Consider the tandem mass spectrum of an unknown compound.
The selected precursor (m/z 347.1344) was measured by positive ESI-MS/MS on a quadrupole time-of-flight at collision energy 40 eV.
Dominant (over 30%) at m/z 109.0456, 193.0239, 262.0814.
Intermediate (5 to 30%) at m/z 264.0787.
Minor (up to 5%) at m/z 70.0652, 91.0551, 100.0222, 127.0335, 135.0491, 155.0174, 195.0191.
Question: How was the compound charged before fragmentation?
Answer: [M+H]+
Question: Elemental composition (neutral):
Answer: C17H19FN4OS
Question: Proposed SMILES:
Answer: O=C(NC1CC1)C1CCCN1c1nnc(Cc2ccc(F)cc2)s1
Question: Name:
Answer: N-cyclopropyl-1-{5-[(4-fluorophenyl)methyl]-1,3,4-thiadiazol-2-yl}pyrrolidine-2-carboxamide
